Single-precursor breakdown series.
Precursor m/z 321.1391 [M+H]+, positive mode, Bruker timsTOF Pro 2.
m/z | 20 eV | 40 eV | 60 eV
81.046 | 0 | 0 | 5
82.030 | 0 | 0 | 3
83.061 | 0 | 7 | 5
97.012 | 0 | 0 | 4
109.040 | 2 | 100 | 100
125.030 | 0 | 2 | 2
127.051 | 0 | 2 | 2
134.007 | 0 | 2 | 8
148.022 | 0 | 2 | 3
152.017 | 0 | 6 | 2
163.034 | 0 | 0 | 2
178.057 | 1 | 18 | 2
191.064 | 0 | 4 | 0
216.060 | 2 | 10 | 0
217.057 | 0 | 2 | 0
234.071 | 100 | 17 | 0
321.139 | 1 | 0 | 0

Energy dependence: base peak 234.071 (C11H12N3OS+) at low CE -> 109.040 (C5H5N2O+) at high CE.
Q: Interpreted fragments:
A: 234.071 C11H12N3OS+; 216.060 C11H10N3S+; 178.057 C9H10N2S+; 109.040 C5H5N2O+
Q: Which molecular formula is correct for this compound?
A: C15H20N4O2S
Q: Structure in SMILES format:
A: Cn1ccnc1C(=O)NCC(c1cccs1)N1CCOCC1
Q: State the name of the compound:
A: 1-methyl-N-[2-(morpholin-4-yl)-2-(thiophen-2-yl)ethyl]-1H-imidazole-2-carboxamide
